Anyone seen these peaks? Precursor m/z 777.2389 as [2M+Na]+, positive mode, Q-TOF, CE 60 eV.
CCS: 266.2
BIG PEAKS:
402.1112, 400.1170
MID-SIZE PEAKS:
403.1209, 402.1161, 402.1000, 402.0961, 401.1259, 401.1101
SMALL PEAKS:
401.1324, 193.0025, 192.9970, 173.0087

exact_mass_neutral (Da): 377.1255. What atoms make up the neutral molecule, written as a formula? C17H20ClN5O3. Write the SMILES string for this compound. CCOc1c(Cl)cc(CNc2cc(COC)nc3ncnn23)cc1OC.
